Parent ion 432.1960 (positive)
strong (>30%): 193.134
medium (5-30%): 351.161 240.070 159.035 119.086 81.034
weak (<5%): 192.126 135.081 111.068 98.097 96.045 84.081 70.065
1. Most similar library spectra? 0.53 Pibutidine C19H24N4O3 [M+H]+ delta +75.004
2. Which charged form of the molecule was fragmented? [M+H]+
3. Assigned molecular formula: C22H29N3O4S
4. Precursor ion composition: C22H30N3O4S+
5. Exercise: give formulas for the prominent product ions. 193.134 C11H17N2O+, 159.035 C6H9NO2S+, 81.034 C5H5O+
6. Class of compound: Ethers
7. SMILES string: O=C(C[S+]([O-])Cc1ccco1)NCC=CCOc1cc(CN2CCCCC2)ccn1
8. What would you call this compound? lafutidine
9. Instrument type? Orbitrap ID-X
10. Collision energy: 30% (normalized)
